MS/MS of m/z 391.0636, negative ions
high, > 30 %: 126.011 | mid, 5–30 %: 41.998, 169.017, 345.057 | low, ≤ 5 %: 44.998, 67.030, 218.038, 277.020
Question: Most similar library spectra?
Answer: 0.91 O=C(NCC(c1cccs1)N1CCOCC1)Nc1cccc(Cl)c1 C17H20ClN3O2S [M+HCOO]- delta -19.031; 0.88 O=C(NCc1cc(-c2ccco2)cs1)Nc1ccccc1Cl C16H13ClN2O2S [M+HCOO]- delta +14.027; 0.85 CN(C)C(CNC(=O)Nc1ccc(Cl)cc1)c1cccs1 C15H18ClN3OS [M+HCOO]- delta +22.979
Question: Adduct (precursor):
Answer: [M+HCOO]-
Question: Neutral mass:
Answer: 346.0655
Question: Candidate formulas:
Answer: C16H15ClN4OS (-0.3 ppm), C9H14F4N6S2 (-1.0 ppm), C12H18Cl2F2N2O3 (-2.5 ppm); 59 CHNOPSFCl formulas within 5 ppm
Question: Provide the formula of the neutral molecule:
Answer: C16H15ClN4OS
Question: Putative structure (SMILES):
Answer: O=C(NCC(c1ccsc1)n1cccn1)Nc1ccccc1Cl
Question: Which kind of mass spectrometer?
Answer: Orbitrap ID-X
Question: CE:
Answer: 20% (normalized)
